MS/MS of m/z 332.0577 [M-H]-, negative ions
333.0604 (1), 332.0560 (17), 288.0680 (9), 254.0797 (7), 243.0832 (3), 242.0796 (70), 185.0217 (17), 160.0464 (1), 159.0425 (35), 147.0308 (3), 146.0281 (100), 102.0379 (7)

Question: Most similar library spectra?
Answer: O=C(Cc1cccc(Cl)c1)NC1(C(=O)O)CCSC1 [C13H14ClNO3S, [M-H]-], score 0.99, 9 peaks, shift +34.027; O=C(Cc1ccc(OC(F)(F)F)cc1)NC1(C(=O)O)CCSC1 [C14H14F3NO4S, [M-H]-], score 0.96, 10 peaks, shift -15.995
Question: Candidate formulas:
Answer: C14H14F3NO3S (+1.0 ppm), C10H16N5O4PS (-3.3 ppm), C14H11F4NO4 (+7.7 ppm), C20H12FNOS (+7.8 ppm), C9H21ClN3O4PS (-8.8 ppm); 82 CHNOPSFCl formulas within 10 ppm
Question: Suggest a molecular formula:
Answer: C14H14F3NO3S
Question: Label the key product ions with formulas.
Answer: 242.0796 C12H11F3NO-, 159.0425 C8H6F3-, 146.0281 C5H8NO2S-
Question: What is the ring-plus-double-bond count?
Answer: 7
Question: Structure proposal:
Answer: O=C(Cc1ccc(C(F)(F)F)cc1)NC1(C(=O)O)CCSC1
Question: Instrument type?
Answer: Bruker timsTOF Pro 2
Question: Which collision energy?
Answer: 20 eV
Question: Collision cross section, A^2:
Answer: 176.7
